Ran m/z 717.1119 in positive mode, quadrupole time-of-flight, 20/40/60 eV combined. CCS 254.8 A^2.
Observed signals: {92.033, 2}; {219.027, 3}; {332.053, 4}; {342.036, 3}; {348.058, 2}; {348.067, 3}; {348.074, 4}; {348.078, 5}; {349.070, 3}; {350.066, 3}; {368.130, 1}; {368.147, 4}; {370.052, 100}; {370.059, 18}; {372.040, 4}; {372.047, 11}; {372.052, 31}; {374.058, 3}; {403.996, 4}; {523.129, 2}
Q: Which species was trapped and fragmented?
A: [2M+Na]+
Q: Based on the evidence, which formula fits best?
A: C15H14ClN5OS
Q: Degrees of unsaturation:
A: 11
